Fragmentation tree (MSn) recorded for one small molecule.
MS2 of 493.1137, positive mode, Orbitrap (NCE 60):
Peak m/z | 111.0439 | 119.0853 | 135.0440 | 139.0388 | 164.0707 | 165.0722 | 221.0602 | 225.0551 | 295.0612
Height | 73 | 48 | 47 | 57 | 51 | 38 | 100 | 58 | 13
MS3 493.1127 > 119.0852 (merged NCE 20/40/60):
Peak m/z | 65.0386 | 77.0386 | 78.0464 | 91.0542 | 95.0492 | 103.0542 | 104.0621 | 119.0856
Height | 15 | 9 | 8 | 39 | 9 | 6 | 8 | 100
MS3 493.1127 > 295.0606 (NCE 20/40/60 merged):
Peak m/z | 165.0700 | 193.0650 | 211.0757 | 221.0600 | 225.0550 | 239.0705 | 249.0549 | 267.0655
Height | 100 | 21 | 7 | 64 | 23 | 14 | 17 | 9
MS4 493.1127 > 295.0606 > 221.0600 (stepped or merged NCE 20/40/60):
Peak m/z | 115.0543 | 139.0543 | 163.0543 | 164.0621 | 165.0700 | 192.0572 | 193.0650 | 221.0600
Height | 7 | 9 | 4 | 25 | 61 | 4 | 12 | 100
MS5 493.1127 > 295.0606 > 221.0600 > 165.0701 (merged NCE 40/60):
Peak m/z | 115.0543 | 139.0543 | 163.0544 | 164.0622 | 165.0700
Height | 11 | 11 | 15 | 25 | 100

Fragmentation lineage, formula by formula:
C26H21O10+ -(C9H10O5)-> C17H11O5+ -(C2H2O3)-> C15H9O2+ -(C2O2)-> C13H9+
What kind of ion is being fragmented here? [M+H]+. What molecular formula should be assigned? C26H20O10. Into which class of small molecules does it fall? Phenylpropanoids and polyketides > 2-arylbenzofuran flavonoids. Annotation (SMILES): O=C(C=Cc1ccc(O)c2oc(-c3ccc(O)c(O)c3)cc12)OC(Cc1ccc(O)c(O)c1)C(=O)O. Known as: Salvianolic acid C.
